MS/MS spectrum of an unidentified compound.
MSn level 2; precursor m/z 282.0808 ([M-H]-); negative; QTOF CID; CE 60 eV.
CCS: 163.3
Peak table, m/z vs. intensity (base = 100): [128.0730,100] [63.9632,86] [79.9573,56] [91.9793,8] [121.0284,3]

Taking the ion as [M-H]-, the neutral mass is 282.0808 + 1.0073 = 283.0881 Da.
Mass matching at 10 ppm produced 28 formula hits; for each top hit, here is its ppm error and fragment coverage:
C13H17NO4S +0.9 ppm, 100%
C10H18FNO5S -3.2 ppm, 99%
C8H18ClN5O2S +3.9 ppm, 78%
C7H18N5O3PS +4.5 ppm, 100%
Equal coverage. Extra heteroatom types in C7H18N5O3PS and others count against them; C13H17NO4S stands (+0.9 ppm, RDBE 6).
Key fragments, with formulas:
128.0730 C6H10NO2-, loss of C7H6O2S
91.9793 CH2NO2S-, loss of C12H14O2
79.9573 O3S-, loss of C13H16NO
63.9632 O2S-, loss of C13H16NO2
Explained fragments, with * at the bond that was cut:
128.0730 *N1CCC(C(=O)O)CC1
Compound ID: 1-phenylmethanesulfonylpiperidine-4-carboxylic acid; molecular formula C13H17NO4S; SMILES O=C(O)C1CCN(S(=O)(=O)Cc2ccccc2)CC1
